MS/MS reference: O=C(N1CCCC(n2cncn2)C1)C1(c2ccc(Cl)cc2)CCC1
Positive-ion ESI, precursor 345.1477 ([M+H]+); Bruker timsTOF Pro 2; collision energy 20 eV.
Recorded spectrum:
**> 30 %** 165.047 [C10H10Cl+],276.116 [C16H19ClNO+],345.148 [C18H22ClN4O+]
**5–30 %** 84.081 [C5H10N+]
Collision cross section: 176.2
